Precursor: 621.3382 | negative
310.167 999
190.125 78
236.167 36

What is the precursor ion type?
[2M-H]-
Give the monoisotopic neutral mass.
311.1733
Suggest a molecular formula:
C16H25NO5
Exercise: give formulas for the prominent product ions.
310.167 C16H24NO5-; 236.167 C14H22NO2-; 190.125 C12H16NO-
Structure, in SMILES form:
CCOC1CC1C(=O)N1CCC(C2OCCC2C(=O)O)CC1
Instrument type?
Bruker timsTOF Pro 2
Which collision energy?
40 eV
CCS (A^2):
247.0
